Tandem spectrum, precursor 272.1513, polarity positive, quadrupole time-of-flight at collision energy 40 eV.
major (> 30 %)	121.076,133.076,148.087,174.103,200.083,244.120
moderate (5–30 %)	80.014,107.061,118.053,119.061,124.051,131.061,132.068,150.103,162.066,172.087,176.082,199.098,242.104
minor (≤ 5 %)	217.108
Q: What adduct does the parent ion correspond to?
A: [M+H]+
Q: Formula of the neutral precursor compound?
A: C14H17N5O
Q: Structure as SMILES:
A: CCOc1cc(N2CCC(c3cnccn3)C2)ncn1
Q: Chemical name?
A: 4-ethoxy-6-[3-(pyrazin-2-yl)pyrrolidin-1-yl]pyrimidine
